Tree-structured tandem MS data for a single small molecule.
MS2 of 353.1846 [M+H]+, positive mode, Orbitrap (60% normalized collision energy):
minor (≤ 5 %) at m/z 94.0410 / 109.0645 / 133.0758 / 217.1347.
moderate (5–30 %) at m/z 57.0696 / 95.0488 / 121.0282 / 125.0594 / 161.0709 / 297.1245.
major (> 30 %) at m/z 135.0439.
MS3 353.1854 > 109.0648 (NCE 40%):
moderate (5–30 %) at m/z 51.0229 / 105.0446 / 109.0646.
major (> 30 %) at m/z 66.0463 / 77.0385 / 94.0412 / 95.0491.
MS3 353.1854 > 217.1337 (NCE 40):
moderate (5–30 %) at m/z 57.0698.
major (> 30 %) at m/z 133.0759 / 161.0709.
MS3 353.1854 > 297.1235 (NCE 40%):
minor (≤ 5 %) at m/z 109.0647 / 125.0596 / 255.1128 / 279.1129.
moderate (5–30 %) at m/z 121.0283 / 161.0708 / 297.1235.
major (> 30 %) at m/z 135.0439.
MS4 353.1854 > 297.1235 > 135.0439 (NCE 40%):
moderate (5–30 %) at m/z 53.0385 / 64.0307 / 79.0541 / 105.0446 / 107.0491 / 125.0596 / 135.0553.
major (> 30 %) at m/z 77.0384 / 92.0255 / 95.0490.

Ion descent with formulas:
C21H25N2O3+ -(C14H16N2O2)-> C7H9O+
C21H25N2O3+ -(C8H8O2)-> C13H17N2O+
C21H25N2O3+ -(C4H8)-> C17H17N2O3+ -(C9H10N2O)-> C8H7O2+
Formula	C21H24N2O3
Smiles	COc1cccc(C(=O)Nc2ccc3c(c2)CCC(=O)N3CC(C)C)c1
